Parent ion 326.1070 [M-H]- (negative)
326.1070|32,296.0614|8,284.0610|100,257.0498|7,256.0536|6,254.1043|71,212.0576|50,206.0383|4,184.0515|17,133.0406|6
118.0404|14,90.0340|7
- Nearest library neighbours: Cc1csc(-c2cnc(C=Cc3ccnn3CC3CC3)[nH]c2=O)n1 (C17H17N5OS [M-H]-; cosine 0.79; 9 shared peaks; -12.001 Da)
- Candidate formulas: C16H17N5OS (-3.4 ppm), C13H18FN5O2S (-6.9 ppm), C15H18FNO6 (+7.5 ppm), C11H17N7O3S (+8.9 ppm), C12H25NO5S2 (-9.6 ppm); 48 CHNOPSFCl formulas within 10 ppm
- Neutral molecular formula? C16H17N5OS
- Observed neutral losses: C3H6 (propene) to 284.0610
- Compound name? 5-(4-methyl-1,3-thiazol-2-yl)-2-{2-[1-(propan-2-yl)-1H-pyrazol-5-yl]ethenyl}-3,4-dihydropyrimidin-4-one
- Elucidated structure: Cc1csc(-c2cnc(C=Cc3ccnn3C(C)C)[nH]c2=O)n1
- Instrument: Bruker timsTOF Pro 2
- Which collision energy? 40 eV
- Collision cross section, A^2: 199.7
